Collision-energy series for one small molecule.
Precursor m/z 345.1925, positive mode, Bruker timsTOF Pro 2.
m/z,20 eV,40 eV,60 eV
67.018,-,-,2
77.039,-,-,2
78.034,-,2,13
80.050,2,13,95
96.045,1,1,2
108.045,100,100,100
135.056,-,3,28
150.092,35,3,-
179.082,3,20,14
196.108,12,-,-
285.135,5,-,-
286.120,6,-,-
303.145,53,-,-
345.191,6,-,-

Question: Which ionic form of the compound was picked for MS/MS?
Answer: [M+H]+
Question: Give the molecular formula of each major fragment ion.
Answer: 303.145 C15H19N4O3+, 196.108 C9H14N3O2+, 179.082 C9H11N2O2+, 150.092 C9H12NO+, 135.056 C7H7N2O+, 108.045 C6H6NO+, 80.050 C5H6N+, 78.034 C5H4N+
Question: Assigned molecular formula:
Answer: C18H24N4O3
Question: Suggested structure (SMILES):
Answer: CC(C)Oc1ncccc1CNC(=O)c1n[nH]c2c1CC(C)OC2C
